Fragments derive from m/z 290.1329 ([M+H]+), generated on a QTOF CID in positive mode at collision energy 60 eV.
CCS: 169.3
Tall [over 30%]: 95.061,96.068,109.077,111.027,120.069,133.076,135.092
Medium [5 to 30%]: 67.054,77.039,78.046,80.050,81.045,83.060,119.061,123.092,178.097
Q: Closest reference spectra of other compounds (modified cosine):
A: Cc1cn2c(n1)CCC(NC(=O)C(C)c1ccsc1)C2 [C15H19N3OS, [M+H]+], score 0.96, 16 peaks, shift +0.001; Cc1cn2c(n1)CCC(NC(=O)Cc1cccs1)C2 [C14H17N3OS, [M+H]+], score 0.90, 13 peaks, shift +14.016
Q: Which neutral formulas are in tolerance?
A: C15H19N3OS (+2.6 ppm), C14H24ClNOS (-3.8 ppm), C14H21ClFNO2 (+3.9 ppm), C13H21FNO3P (+4.5 ppm), C8H16FN9S (+7.9 ppm); 26 CHNOPSFCl formulas within 10 ppm
Q: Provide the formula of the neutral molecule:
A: C15H19N3OS
Q: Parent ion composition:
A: C15H20N3OS+
Q: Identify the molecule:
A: N-{2-methyl-5H,6H,7H,8H-imidazo[1,2-a]pyridin-6-yl}-2-(5-methylthiophen-2-yl)acetamide
Q: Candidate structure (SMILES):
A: c1cc(CC(=O)NC2CCc3nc(C)cn3C2)sc1C
